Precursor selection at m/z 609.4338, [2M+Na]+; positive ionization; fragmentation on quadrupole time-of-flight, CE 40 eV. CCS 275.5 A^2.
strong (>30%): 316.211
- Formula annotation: C15H27N5O
- Elemental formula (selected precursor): C30H54N10NaO2+
- Main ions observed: 316.211 C15H27N5NaO+
